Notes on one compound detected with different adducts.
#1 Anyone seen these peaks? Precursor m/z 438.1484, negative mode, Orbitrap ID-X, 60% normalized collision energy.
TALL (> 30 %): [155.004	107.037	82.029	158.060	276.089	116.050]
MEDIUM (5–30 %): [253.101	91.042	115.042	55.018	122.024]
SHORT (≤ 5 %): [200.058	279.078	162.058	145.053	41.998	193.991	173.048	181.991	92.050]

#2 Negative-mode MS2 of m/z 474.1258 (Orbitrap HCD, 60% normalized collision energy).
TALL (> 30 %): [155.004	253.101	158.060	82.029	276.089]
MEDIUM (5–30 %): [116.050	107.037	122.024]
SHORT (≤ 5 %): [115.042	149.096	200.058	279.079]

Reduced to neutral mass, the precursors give 439.1557 from 438.1484 as [M-H]-; 439.1564 from 474.1258 as [M+Cl]-.
{"formula": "C23H25N3O4S", "fragments": "from the [M+Cl]- precursor, 115.042 C8H5N-; 82.029 C4H4NO-", "smiles": "Cc1onc(-c2ccccc2)c1C(=O)Nc1ccc(S(=O)(=O)N2CCC(C)CC2)cc1"}
